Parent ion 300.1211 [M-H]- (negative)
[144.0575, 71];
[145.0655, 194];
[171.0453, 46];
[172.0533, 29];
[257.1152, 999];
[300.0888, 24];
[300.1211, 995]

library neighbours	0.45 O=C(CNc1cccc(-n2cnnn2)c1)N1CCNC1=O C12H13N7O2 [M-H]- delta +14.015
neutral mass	301.1287
candidate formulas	C13H15N7O2 (-1.2 ppm), C12H19N3O6 (+3.3 ppm), C15H24ClNOS (+5.5 ppm), C21H16FN (+5.6 ppm), C11H22F2NO4P (+9.7 ppm); 31 CHNOPSFCl formulas within 10 ppm
formula	C13H15N7O2
groups	amide; imide; aniline nitrogen; urea; benzene ring
smiles	Cc1nnnn1-c1cccc(NCC(=O)N2CCNC2=O)c1
instrument	Bruker timsTOF Pro 2
collision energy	20/40/60 eV combined
ccs	178.5
